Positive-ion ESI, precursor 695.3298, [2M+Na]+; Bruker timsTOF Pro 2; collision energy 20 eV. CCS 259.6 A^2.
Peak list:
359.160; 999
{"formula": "C18H20N6O"}
